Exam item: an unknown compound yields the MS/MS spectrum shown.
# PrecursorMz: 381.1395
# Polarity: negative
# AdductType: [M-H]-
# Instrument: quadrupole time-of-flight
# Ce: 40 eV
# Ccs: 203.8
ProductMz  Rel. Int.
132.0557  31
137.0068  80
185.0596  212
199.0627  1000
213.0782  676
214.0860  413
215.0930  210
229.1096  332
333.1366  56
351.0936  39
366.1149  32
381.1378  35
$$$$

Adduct [M-H]- -> M = 381.1395 + 1.0073 = 382.1468 Da
113 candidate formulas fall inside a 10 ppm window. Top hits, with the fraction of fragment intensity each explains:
C18H16F2N8 +0.5 ppm, 100%
C13H22N10S2 -0.7 ppm, 100%
C20H22N4O2S +1.1 ppm, 100%
Coverage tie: C20H22N4O2S and C18H16F2N8. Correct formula C20H22N4O2S, mass error +1.1 ppm, RDBE 12.
How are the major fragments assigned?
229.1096 C12H13N4O-, loss of C8H8OS
215.0930 C11H11N4O-, loss of C9H10OS
213.0782 C11H9N4O-, loss of C9H12OS
199.0627 C10H7N4O-, loss of C10H14OS
137.0068 C7H5OS-, loss of C13H16N4O
Which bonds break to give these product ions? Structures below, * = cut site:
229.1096 *CN(C)c1ccc(-c2nc(C)cc(=O)[nH]2)cn1
215.0930 *N(C)c1ccc(-c2nc(C)cc(=O)[nH]2)cn1
213.0782 *N(C)c1ccc(-c2nc(C)cc(=O)[nH]2)cn1
Output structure COc1cc(CN(C)c2ccc(-c3nc(C)cc(=O)[nH]3)cn2)ccc1SC, formula C20H22N4O2S.
